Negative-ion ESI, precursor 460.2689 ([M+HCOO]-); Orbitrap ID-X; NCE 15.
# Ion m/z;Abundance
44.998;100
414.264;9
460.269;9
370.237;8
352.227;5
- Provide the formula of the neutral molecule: C25H37NO4
- Substructures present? amide, alcohol, benzene ring
- Record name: Bimatoprost
- Putative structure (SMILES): CCNC(=O)CCCC=CCC1C(O)CC(O)C1C=CC(O)CCc1ccccc1
